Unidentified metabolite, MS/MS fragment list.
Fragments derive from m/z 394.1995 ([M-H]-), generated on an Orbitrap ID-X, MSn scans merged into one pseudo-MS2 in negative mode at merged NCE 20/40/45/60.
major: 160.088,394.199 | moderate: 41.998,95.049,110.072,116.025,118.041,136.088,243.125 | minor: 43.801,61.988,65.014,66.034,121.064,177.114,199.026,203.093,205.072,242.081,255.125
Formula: C20H25N7O2
Smiles: Cc1cc(N2CCCC(NC(=O)c3cnc4c(cnn4C(C)C)c3)C2=O)n(C)n1
